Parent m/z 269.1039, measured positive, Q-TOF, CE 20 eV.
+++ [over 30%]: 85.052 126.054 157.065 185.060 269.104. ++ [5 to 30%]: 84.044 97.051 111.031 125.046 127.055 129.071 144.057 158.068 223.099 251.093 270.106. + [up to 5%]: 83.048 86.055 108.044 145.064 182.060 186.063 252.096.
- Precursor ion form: [M+H]+
- From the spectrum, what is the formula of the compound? C14H12N4O2
- Structural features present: amide; benzene ring
- Structural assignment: O=C(COc1cccc2ccccc12)Nc1nnc[nH]1
